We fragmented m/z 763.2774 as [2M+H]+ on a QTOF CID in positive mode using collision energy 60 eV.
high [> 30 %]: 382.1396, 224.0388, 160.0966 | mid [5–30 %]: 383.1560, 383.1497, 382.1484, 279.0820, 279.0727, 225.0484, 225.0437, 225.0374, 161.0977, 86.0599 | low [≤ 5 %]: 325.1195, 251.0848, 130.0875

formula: C17H23N3O5S
fragments: 251.0848 C12H15N2O2S+, 224.0388 C10H10NO3S+, 130.0875 C6H12NO2+, 86.0599 C4H8NO+
smiles: CN(C)C(=O)COC1CN(C(=O)c2ccc(N3CCCS3(=O)=O)cc2)C1
